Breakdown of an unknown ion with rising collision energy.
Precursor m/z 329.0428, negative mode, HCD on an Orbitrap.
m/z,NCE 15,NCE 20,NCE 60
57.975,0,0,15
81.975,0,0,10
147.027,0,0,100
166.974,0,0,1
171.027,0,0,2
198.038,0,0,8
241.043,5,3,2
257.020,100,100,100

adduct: [M-H]-
formula: C16H14N2O2S2
smiles: Cc1ccc(-c2csc3ncnc(SCCC(=O)O)c23)cc1
name: TTP 22
